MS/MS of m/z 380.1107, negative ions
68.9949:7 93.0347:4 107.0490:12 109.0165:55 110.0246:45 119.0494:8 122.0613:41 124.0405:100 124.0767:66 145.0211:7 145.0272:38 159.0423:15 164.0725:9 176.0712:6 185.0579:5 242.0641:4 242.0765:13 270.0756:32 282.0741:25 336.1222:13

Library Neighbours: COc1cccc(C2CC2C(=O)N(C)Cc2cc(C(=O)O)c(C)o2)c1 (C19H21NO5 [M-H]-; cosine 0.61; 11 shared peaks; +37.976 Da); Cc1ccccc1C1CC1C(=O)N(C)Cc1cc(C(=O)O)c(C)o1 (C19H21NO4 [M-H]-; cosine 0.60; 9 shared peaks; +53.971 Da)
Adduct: [M-H]-
Candidate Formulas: C12H15F4N7O3 (+1.9 ppm), C19H18F3NO4 (-2.1 ppm), C10H21F2N3O10 (-4.0 ppm), C17H17F6NO2 (+4.3 ppm), C12H25ClFNO9 (-5.8 ppm); 122 CHNOPSFCl formulas within 10 ppm
Formula: C19H18F3NO4
Fragments: 336.1222 C18H17F3NO2-, 159.0423 C8H6F3-, 145.0272 C7H4F3-, 124.0767 C7H10NO-, 124.0405 C6H6NO2-, 122.0613 C7H8NO-, 107.0490 C7H7O-, 68.9949 CF3-
Rdbe: 10
Groups: carboxylic acid, amide, benzene ring, furan, trifluoromethyl
Smiles: c1ccc(C(F)(F)F)c(C2CC2C(=O)N(C)Cc2cc(C(=O)O)c(C)o2)c1
Instrument: Bruker timsTOF Pro 2
Collision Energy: 40 eV
Ccs: 196.1
